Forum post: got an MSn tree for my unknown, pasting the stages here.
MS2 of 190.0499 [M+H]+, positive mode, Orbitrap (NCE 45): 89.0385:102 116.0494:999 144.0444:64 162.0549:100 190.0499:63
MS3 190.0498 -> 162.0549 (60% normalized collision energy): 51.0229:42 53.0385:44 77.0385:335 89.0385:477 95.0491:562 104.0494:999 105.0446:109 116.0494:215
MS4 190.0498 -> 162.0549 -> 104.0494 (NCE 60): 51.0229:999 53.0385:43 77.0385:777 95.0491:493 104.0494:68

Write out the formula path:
C10H8NO3+ -(CO)-> C9H8NO2+ -(C2H2O2)-> C7H6N+
State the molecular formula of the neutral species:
C10H7NO3
Annotation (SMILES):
O=C(O)c1coc(-c2ccccc2)n1
